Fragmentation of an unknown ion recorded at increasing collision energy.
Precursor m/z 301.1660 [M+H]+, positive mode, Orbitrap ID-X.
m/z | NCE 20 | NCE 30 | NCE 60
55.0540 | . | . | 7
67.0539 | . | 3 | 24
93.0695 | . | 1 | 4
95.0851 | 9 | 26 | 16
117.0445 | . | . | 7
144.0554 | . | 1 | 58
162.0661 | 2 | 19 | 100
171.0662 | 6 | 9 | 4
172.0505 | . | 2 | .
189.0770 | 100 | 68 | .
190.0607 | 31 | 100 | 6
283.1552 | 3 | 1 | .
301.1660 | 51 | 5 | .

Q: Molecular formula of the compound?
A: C16H20N4O2
Q: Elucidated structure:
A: O=C(NC1CCC(CO)CC1)c1ccc(-c2cn[nH]c2)cn1
